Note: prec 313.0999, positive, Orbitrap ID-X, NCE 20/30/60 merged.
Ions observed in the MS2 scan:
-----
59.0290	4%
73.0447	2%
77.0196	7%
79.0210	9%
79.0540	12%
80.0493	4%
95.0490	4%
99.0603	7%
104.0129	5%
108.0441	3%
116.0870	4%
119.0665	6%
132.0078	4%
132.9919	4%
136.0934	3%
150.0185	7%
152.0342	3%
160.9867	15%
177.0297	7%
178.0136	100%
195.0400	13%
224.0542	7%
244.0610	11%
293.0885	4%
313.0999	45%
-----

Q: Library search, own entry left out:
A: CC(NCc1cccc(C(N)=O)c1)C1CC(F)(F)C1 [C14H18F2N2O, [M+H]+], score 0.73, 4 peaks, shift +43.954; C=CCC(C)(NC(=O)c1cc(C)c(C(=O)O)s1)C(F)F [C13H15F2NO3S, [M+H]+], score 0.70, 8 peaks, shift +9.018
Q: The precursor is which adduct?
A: [M+H]+
Q: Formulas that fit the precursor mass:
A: C9H20N4O4S2 (+0.1 ppm), C14H14F2N2O4 (+1.5 ppm), C9H17F5N2O2S (-1.5 ppm), C11H19Cl2FN4O (+2.0 ppm), C10H13FN8OS (+2.9 ppm); 29 CHNOPSFCl formulas within 5 ppm
Q: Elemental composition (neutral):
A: C14H14F2N2O4
Q: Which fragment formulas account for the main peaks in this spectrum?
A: 244.0610 C13H10NO4+, 195.0400 C8H7N2O4+, 178.0136 C8H4NO4+, 160.9867 C8HO4+, 79.0540 C6H7+
Q: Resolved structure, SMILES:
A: C=CCC(C)(NC(=O)c1cc2occ(C(=O)O)c2[nH]1)C(F)F
Q: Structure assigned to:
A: 5-[(1,1-difluoro-2-methylpent-4-en-2-yl)carbamoyl]-4H-furo[3,2-b]pyrrole-3-carboxylic acid
